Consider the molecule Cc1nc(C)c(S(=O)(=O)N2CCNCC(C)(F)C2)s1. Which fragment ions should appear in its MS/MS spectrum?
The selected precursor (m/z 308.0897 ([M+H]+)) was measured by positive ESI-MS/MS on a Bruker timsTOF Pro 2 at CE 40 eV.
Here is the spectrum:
70.0656|25%
70.9957|27%
82.0655|29%
97.0765|32%
111.0921|30%
112.0220|41%
114.0375|40%
175.9839|100%
Ion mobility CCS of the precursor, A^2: 165.9
